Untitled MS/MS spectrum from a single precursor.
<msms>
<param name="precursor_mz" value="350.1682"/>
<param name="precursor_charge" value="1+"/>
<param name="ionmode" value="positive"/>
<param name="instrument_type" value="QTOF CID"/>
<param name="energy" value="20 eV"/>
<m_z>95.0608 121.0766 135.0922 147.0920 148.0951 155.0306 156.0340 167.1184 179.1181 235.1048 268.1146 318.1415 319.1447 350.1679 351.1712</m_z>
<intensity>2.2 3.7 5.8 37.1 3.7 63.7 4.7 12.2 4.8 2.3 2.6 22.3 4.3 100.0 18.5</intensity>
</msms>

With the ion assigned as [M+H]+, the free molecule has mass 350.1682 - 1.0073 = 349.1609.
Taking C18H21F2N3O2 from the 52 candidates at 10 ppm (+2.1 ppm error, RDBE 9).
The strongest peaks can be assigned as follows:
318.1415 C17H18F2N3O+, loss of methanol (CH4O)
179.1181 C10H15N2O+, loss of C8H7F2NO
167.1184 C9H15N2O+, loss of C9H7F2NO
155.0306 C8H5F2O+, loss of C10H17N3O
147.0920 C9H11N2+, loss of C9H11F2NO2
135.0922 C8H11N2+, loss of C10H11F2NO2
Substructure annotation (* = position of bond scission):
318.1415 *CC1CN(C(=O)c2cc(C)c(F)cc2F)CC1c1cnn(C)c1
179.1181 *CC(COC)C(C*)c1cnn(C)c1
155.0306 *C(=O)c1cc(C)c(F)cc1F
Result: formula C18H21F2N3O2, SMILES COCC1CN(C(=O)c2cc(C)c(F)cc2F)CC1c1cnn(C)c1
